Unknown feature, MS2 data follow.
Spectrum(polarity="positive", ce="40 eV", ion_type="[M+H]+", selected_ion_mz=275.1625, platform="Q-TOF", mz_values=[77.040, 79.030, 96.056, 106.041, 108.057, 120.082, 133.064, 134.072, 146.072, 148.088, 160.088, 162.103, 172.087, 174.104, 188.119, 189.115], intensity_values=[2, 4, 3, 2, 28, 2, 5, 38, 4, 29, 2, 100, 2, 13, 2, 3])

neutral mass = 274.1542
precursor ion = C13H19N6O+
fragments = 162.103 C9H12N3+, 148.088 C8H10N3+, 146.072 C8H8N3+, 134.072 C7H8N3+, 108.057 C5H6N3+, 96.056 C4H6N3+, 79.030 C4H3N2+
formula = C13H18N6O
rdbe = 8
groups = methoxy, aniline nitrogen, piperidine, pyrimidine
smiles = n1cccnc1N1CCCCC1c1nc(COC)n[nH]1
